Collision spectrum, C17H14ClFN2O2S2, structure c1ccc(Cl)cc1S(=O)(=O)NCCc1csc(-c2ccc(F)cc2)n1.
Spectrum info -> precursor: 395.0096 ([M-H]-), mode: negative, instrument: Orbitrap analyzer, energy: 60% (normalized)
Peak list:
mz,Rel. Int. [%]
189.9725,84
174.9617,71
126.9949,8
126.0109,52
111.0001,12
90.0343,2
79.9806,2
70.9955,100
64.9697,2
